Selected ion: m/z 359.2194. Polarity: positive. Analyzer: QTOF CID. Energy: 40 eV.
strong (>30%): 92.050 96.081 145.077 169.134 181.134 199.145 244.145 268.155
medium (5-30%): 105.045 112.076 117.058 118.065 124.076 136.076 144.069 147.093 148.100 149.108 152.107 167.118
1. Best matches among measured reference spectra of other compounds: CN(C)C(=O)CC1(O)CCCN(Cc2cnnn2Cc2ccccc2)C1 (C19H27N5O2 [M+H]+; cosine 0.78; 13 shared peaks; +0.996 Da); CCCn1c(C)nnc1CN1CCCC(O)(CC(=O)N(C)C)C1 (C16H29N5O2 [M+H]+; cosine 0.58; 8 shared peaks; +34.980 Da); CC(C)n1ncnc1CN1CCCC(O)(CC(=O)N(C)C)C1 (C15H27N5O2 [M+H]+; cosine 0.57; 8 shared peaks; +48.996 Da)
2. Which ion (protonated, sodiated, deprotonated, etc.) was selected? [M+H]+
3. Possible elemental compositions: C18H26N6O2 (+1.1 ppm), C10H30N8O4S (+2.9 ppm), C16H31N4O3P (-3.5 ppm), C10H31ClN10S (-5.9 ppm); 41 CHNOPSFCl formulas within 10 ppm
4. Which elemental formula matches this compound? C18H26N6O2
5. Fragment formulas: 268.155 C15H18N5+; 199.145 C10H19N2O2+; 181.134 C10H17N2O+; 169.134 C9H17N2O+; 149.108 C9H13N2+; 136.076 C8H10NO+; 96.081 C6H10N+; 92.050 C6H6N+
6. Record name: 2-[3-hydroxy-1-({1-[(pyridin-3-yl)methyl]-1H-1,2,3-triazol-4-yl}methyl)piperidin-3-yl]-N,N-dimethylacetamide
7. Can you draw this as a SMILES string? CN(C)C(=O)CC1(O)CCCN(Cc2cn(Cc3cccnc3)nn2)C1
